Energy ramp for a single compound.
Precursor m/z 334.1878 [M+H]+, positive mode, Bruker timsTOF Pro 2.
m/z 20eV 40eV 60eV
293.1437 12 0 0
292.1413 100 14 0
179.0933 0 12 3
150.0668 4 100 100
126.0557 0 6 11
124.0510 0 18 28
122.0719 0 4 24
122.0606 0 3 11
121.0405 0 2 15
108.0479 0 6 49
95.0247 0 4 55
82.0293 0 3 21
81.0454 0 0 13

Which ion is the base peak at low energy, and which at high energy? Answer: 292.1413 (C13H18N5O3+) and 150.0668 (C7H8N3O+), respectively.
1. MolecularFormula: C16H23N5O3
2. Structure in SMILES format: CNC(=O)C1CC(=O)N(C2CN(c3nccc(OC(C)C)n3)C2)C1
